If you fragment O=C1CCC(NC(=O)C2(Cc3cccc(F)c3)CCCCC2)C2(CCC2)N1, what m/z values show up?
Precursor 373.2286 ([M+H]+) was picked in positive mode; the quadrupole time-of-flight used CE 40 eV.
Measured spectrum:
81.0699:4;95.0857:9;109.0450:100;123.0608:32;135.0607:10;138.0917:17;155.1181:6;191.1231:10.
Collision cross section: 184.9
